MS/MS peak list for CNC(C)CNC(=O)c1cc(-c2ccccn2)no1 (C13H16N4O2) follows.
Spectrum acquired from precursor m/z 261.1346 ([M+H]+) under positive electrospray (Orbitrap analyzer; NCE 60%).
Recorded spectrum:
over 30%: 96.045 105.045 | 5 to 30%: 58.065 68.997 72.081 78.034 95.061 117.045 143.037 145.040 | up to 5%: 57.057 107.061
